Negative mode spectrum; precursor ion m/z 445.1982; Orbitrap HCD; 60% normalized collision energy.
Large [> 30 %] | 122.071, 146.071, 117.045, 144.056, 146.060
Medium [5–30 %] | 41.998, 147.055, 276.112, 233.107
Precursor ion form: [M+HCOO]-. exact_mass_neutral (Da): 400.2012. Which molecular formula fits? C23H24N6O. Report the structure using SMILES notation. Cc1cc(C)nc(NC(Cc2ccccc2)C(=O)NCc2nc3ccccc3[nH]2)n1.
